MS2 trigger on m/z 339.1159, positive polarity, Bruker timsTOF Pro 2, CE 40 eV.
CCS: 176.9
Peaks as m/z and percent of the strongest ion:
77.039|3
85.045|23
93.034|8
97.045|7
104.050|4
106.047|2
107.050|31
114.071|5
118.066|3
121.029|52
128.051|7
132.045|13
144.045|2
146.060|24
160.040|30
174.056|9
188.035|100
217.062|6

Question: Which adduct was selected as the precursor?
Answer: [M+H]+
Question: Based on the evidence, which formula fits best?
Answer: C16H16F2N2O4
Question: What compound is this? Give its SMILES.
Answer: O=C(c1cc(-c2cccc(O)c2)on1)N1CCC(F)(F)C(CO)C1
